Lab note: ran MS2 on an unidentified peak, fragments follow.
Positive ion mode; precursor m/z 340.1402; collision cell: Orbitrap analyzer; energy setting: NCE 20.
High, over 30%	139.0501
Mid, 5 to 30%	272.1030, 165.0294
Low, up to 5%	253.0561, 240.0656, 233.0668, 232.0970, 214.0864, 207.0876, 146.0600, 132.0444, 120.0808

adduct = [M+H]+
formula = C17H17N5O3
smiles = Cc1ccc(NC(=O)NNC(=O)c2ccc(Cn3cccn3)o2)cc1
